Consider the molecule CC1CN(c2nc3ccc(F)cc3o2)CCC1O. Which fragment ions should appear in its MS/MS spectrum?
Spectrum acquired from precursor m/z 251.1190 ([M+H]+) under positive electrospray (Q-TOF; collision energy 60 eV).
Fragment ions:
- >30%: 83.0293 137.0277 [C7H4FNO+] 165.0466 [C8H6FN2O+] 95.0293 108.0246 [C6H3FN+] 109.0321 [C6H4FN+] 111.0244
- 5-30%: 153.0463 [C7H6FN2O+] 123.0358 [C6H4FN2+] 110.0401 [C6H5FN+] 151.0435 122.0403
